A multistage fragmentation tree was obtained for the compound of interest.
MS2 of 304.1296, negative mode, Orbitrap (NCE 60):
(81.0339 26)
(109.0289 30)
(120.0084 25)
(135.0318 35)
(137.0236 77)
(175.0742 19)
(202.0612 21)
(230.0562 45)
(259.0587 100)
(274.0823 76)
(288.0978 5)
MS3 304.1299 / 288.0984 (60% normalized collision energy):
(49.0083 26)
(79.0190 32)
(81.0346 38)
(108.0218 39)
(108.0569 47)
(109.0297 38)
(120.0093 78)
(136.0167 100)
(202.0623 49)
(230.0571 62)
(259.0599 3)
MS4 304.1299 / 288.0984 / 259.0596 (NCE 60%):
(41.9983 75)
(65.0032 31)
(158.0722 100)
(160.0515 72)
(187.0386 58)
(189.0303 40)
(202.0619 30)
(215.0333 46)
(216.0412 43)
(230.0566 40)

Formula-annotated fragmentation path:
C15H18N3O4-, minus CH4 gives C14H14N3O4-, minus C2H5 gives C12H9N3O4-
adduct	[M-H]-
formula	C15H19N3O4
smiles	COc1cc(C(=O)Nc2cc(C)nn2C)cc(OC)c1OC
